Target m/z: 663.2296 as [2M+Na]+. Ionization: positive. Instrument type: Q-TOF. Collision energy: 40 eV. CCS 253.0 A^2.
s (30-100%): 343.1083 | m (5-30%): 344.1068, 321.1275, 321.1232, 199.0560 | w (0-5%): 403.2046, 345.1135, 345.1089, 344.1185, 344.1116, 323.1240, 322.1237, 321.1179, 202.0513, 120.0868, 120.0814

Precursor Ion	C32H40N4NaO6S2+
Formula	C16H20N2O3S
Smiles	c1cccnc1C(CC)NS(=O)(=O)c1ccc(OC)cc1C
